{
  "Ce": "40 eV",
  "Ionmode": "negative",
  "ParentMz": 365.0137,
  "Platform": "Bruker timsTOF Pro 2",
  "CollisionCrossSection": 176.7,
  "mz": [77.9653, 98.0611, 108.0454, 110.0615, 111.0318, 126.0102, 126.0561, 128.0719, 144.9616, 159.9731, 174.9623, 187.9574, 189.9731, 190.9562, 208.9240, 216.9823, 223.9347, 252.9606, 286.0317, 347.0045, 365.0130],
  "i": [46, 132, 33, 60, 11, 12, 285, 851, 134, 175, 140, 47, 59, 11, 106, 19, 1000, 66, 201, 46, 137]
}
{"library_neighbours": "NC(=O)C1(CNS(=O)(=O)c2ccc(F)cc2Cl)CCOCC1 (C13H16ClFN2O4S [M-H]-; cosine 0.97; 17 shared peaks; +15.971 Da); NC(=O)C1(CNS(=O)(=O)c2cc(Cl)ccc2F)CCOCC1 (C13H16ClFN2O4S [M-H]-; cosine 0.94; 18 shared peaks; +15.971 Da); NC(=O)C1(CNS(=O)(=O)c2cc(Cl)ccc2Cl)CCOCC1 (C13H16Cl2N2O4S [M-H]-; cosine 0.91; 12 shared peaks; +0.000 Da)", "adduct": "[M-H]-", "formula": "C13H16Cl2N2O4S", "fragments": "286.0317 C12H13ClNO3S-; 223.9347 C6H4Cl2NO2S-; 208.9240 C6H3Cl2O2S-; 174.9623 C6H4ClO2S-; 144.9616 C6H3Cl2-; 128.0719 C6H10NO2-; 126.0561 C6H8NO2-; 98.0611 C5H8NO-", "groups": "amide, sulfonamide, benzene ring, aryl chloride", "smiles": "NC(=O)C1(CNS(=O)(=O)c2ccc(Cl)cc2Cl)CCOCC1"}
